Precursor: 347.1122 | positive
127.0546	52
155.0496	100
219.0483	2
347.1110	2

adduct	[M+H]+
candidate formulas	C17H13F3N4O (+2.2 ppm), C9H17F3N6O3S (+4.1 ppm), C13H24ClFO5S (+9.3 ppm); 90 CHNOPSFCl formulas within 10 ppm
formula	C17H13F3N4O
smiles	c1(C(F)(F)F)nnc2n1CCN(C(=O)c1ccc3ccccc3c1)C2
name	7-(naphthalene-2-carbonyl)-3-(trifluoromethyl)-5H,6H,7H,8H-[1,2,4]triazolo[4,3-a]pyrazine
instrument	Bruker timsTOF Pro 2
collision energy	40 eV
ccs	178.6
